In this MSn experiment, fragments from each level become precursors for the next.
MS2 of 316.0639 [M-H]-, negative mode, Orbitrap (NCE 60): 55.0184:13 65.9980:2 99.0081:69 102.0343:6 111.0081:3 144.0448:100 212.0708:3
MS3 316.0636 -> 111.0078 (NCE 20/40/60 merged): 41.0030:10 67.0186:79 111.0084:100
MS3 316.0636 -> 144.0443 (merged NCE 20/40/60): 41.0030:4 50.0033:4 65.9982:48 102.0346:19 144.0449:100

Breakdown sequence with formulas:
C16H14NO4S- -(C11H11NOS)-> C5H3O3-
Question: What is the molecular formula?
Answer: C16H15NO4S
Question: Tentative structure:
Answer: O=C(O)CC1CC(C(=O)c2ccccc2)=C2SCCN2C1=O
